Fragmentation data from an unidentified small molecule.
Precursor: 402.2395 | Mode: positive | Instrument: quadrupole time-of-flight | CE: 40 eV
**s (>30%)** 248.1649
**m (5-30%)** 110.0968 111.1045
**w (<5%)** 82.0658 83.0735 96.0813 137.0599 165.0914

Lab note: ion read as [M+H]+, so M = 402.2395 - 1.0073 = 401.2322 Da.
Got 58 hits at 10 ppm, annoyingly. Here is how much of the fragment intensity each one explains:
C15H31N9O2S +0.2 ppm, 100%
C22H31N3O4 +1.9 ppm, 100%
C22H32ClN5 -6.0 ppm, 100%
No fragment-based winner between C22H31N3O4 and C22H32ClN5; C22H31N3O4 is assigned (+1.9 ppm, RDBE 9).
Consistent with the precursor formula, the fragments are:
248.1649 C15H22NO2+, loss of C7H10N2O2
137.0599 C8H9O2+, loss of C14H23N3O2
111.1045 C7H13N+, loss of C15H19N2O4
110.0968 C7H12N+, loss of C15H20N2O4
83.0735 C5H9N+, loss of C17H23N2O4
Assign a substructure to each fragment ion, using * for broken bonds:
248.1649 *C1CCCCN1CCOc1ccccc1OCC
137.0599 *Oc1ccccc1OCC
111.1045 *CCN1CCCCC1*
110.0968 *CCN1CCCCC1*
Assigned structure CCOc1ccccc1OCCN1CCCCC1c1nnc(C2CCOCC2)o1; molecular formula C22H31N3O4.
